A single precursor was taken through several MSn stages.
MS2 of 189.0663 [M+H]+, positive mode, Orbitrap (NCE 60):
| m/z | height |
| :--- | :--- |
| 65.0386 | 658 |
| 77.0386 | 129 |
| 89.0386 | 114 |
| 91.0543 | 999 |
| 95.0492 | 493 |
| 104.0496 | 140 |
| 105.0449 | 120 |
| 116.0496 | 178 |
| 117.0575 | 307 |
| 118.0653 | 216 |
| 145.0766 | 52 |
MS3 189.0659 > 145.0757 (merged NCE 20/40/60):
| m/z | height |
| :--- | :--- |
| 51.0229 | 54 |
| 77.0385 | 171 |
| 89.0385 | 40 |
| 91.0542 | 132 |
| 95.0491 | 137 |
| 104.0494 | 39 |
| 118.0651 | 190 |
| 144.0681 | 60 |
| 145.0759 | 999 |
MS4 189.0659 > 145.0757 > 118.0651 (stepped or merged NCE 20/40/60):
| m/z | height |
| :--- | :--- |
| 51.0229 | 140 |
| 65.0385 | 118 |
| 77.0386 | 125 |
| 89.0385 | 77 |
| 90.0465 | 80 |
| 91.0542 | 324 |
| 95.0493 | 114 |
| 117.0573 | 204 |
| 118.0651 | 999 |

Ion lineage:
C10H9N2O2+ -(CO2)-> C9H9N2+ -(CHN)-> C8H8N+
What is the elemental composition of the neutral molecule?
C10H8N2O2
Output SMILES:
O=C(O)c1ccc(-n2cccn2)cc1
Best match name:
4-(1H-Pyrazol-1-yl)benzoic acid
